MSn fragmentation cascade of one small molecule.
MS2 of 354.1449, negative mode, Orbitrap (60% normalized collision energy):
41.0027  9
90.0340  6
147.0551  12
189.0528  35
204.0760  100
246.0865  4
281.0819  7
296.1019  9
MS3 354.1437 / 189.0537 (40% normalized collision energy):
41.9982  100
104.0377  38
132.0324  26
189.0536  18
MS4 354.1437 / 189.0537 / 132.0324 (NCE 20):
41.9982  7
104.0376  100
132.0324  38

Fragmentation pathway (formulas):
C19H20N3O4-, minus C10H13O2 gives C9H7N3O2-, minus C2H3NO gives C7H4N2O-
{"adduct": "[M-H]-", "formula": "C19H21N3O4", "smiles": "COc1ccc(C2=C(C(C)=O)C(C)Nc3c2c(=O)n(C)c(=O)n3C)cc1"}
